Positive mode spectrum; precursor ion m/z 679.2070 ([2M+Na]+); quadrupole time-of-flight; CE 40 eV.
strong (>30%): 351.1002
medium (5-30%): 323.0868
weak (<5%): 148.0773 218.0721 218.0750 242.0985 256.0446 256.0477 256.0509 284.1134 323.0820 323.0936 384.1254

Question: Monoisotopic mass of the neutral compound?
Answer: 328.1084
Question: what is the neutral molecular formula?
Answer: C15H13FN6O2
Question: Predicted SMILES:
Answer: Cc1cc(C(=O)Nc2ccc(F)c(-n3nnnc3C3CC3)c2)no1
